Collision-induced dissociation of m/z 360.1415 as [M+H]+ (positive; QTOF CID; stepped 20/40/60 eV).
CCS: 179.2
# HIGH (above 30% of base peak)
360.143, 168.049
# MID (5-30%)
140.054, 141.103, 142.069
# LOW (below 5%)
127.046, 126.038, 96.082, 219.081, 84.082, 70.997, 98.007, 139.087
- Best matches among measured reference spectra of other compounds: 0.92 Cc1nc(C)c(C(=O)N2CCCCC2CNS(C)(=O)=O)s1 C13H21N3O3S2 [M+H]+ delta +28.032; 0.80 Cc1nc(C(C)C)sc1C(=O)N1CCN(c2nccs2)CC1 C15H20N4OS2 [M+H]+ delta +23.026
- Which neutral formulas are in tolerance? C15H25N3O3S2 (+1.4 ppm), C18H19ClFN5 (+8.1 ppm), C13H24F3N3OS2 (+8.2 ppm); 74 CHNOPSFCl formulas within 10 ppm
- Which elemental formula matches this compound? C15H25N3O3S2
- Determine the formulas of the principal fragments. 168.049 C8H10NOS+; 142.069 C7H12NS+; 141.103 C7H13N2O+; 140.054 C7H10NS+; 127.046 C6H9NS+
- Degree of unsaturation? 5
- Identify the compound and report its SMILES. Cc1nc(C(C)C)sc1C(=O)N1CCCCC1CNS(C)(=O)=O
